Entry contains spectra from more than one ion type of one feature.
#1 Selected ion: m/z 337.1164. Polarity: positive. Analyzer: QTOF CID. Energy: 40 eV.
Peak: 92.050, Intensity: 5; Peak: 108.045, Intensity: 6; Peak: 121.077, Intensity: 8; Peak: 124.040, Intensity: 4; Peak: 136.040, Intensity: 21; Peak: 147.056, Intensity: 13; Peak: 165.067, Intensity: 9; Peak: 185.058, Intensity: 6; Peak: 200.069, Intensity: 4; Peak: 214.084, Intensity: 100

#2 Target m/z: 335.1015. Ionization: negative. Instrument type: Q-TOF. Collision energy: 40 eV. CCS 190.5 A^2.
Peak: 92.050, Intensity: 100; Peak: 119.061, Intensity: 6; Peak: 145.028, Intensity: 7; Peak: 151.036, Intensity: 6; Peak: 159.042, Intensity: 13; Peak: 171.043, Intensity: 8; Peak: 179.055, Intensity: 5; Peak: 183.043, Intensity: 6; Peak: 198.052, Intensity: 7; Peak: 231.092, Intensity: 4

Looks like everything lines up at 336.1091 from 337.1164 as [M+H]+, 336.1088 from 335.1015 as [M-H]- neutral.
{"formula": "C17H15F3N2O2", "fragments": "from the [M-H]- precursor, 198.052 C10H7F3N-, 171.043 C9H6F3-, 159.042 C8H6F3-, 145.028 C7H4F3-, 92.050 C6H6N-", "smiles": "O=C(O)c1cccnc1CN1CCc2ccc(C(F)(F)F)cc2C1"}
